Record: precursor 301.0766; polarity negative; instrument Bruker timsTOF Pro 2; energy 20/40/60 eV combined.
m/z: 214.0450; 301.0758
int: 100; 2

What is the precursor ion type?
[M-H]-
Which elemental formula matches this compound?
C14H14N4O2S
Which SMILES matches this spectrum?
N(CCO)C(=O)Nc1c(-c2cccs2)nc2ccccn12
Chemical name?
3-(2-hydroxyethyl)-1-[2-(thiophen-2-yl)imidazo[1,2-a]pyridin-3-yl]urea
